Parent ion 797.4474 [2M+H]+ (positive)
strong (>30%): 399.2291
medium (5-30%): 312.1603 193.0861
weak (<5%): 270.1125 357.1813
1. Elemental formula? C23H30N2O4
2. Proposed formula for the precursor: C46H61N4O8+
3. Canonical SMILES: c1(CN2CCOCC2)ccc(C)c(NC(=O)c2ccc(OC)cc2OC(C)C)c1
4. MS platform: Bruker timsTOF Pro 2
5. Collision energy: 40 eV
6. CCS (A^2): 276.4
